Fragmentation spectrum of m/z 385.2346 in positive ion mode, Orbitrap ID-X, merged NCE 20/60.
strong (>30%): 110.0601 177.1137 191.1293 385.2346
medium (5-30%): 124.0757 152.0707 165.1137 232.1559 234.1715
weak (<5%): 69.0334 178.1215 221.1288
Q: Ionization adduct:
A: [M+H]+
Q: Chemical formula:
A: C20H28N6O2
Q: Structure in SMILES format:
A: CCC1CN2C=NC(N3CCN(C(=O)CCc4c(C)noc4C)CC3)=CC2=N1
Q: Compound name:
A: 3-(3,5-DIMETHYL-1,2-OXAZOL-4-YL)-1-(4-{2-ETHYL-2H,3H-IMIDAZO[1,2-C]PYRIMIDIN-7-YL}PIPERAZIN-1-YL)PROPAN-1-ONE
